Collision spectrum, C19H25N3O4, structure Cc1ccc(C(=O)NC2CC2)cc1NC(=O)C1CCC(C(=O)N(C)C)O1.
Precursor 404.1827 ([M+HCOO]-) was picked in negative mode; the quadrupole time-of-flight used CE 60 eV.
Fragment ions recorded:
**intense, >30%** 189.103
**moderate, 5-30%** 106.066,158.061,160.076,162.092,215.082,241.098,243.113
